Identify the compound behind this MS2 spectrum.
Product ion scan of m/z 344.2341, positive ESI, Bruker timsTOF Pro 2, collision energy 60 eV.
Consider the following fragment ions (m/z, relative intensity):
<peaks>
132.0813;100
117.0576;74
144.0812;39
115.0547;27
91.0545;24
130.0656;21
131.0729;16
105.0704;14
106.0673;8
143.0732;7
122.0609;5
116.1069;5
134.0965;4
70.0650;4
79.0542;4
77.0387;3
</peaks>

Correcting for [M+H]+, the parent compound comes out at 344.2341 - 1.0073 = 343.2268 Da.
Formula: C20H29N3O2, +2.5 ppm, RDBE 8 (one of 20 candidates at 10 ppm).
Which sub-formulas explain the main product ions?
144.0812 C10H10N+, loss of C10H20N2O2
132.0813 C9H10N+, loss of C11H20N2O2
117.0576 C8H7N+, loss of C12H23N2O2
115.0547 C9H7+, loss of C11H23N3O2
91.0545 C7H7+, loss of C13H23N3O2; benzyl/tropylium
These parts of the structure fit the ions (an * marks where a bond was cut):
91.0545 *Cc1ccccc1*
Spectrum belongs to 3-[(2-{[4-(hydroxymethyl)piperidin-1-yl]methyl}phenyl)amino]-1-(prop-2-en-1-yl)pyrrolidin-2-one (C20H29N3O2); structure given as C=CCN1CCC(Nc2ccccc2CN2CCC(CO)CC2)C1=O.
